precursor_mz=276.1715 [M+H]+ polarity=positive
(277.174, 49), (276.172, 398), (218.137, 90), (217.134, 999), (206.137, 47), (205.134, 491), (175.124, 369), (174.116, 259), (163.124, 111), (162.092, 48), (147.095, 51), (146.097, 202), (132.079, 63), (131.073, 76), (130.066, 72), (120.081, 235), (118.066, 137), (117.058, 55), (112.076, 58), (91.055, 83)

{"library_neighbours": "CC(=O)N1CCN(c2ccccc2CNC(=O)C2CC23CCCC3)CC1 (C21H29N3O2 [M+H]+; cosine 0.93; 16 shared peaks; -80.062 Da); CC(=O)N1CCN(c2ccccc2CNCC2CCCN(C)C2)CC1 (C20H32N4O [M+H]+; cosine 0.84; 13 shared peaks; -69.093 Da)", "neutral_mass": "275.1634", "formula": "C15H21N3O2", "fragments": "217.134 C13H17N2O+, 205.134 C12H17N2O+, 175.124 C11H15N2+, 174.116 C11H14N2+, 163.124 C10H15N2+, 146.097 C10H12N+, 120.081 C8H10N+, 118.066 C8H8N+", "diagnostic_ions": "91.055 = benzyl/tropylium", "smiles": "CC(=O)NCc1ccccc1N1CCN(C(C)=O)CC1", "instrument": "Bruker timsTOF Pro 2", "collision_energy": "20/40/60 eV combined", "ccs": "163.8"}
